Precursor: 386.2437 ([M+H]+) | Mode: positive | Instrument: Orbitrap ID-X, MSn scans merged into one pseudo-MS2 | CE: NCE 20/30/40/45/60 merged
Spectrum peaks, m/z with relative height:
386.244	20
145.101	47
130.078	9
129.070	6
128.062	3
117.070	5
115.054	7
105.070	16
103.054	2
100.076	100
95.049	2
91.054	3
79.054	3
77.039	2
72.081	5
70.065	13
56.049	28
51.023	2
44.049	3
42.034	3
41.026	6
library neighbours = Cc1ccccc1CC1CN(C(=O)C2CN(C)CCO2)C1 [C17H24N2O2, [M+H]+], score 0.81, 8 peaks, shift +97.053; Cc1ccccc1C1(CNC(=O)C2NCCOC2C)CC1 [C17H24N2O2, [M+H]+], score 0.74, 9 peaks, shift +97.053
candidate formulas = C20H33F2N3S (+0.3 ppm), C22H31N3O3 (-0.3 ppm), C19H32FN3O4 (-3.3 ppm); 21 CHNOPSFCl formulas within 5 ppm
formula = C22H31N3O3
fragments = 145.101 C11H13+; 100.076 C5H10NO+; 56.049 C3H6N+
smiles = Cc1cc(C)cc(C2(C(=O)N3CCN(C(=O)CN4CCOCC4)CC3)CC2)c1
